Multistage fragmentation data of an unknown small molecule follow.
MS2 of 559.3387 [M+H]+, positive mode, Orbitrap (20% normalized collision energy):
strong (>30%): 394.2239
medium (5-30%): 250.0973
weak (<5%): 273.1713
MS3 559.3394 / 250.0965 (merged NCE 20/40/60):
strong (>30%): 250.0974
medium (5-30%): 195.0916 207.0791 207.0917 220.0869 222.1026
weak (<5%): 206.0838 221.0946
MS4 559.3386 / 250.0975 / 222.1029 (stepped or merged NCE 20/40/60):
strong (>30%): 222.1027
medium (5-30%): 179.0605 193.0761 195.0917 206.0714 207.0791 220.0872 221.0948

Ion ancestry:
C32H43N6O3+, minus C17H31N3O2 gives C15H12N3O+, minus CO gives C14H12N3+
- So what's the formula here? C32H42N6O3
- SMILES: Cc1ccc(CCCO)c(NCc2ccc3nc(NCCCN4CCOCC4)n(Cc4nc(C)ccc4O)c3c2)c1
